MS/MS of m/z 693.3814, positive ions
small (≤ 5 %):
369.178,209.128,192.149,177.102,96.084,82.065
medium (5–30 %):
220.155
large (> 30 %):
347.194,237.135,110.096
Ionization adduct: [2M+H]+
Molecular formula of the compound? C15H22N8O2
Which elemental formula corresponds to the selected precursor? C30H45N16O4+
Top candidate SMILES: COC(=O)c1cn(C2CCCN(C(C)c3nnnn3C3CC3)C2)nn1
Instrument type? Bruker timsTOF Pro 2
Energy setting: 20/40/60 eV combined
Collision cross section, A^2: 240.4
